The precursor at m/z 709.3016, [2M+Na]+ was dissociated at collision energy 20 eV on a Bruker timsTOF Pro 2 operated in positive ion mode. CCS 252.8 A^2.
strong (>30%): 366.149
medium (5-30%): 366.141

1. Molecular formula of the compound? C15H25N3O4S
2. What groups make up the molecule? methoxy, sulfonamide, morpholine, pyrazole
3. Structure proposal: C1CCC(C2COCCN2S(=O)(=O)c2ccnn2CC)C1OC
